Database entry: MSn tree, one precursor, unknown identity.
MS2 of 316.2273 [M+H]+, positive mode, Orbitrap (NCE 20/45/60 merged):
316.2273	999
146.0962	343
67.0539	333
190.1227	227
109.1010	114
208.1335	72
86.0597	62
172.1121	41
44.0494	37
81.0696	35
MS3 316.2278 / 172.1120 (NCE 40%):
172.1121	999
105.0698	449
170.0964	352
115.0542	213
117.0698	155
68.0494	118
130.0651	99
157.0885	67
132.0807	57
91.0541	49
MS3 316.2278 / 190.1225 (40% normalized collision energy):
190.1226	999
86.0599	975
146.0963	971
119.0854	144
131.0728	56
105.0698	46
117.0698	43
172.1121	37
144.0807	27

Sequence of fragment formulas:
C20H30NO2+, minus C8H16O2 gives C12H14N+
C20H30NO2+, minus C8H14O gives C12H16NO+
FORMULA	C20H29NO2
CLASS	Tetrahydroisoquinolines
SMILES	OC(COCC1CC2CCC1C2)CN1CCc2ccccc2C1
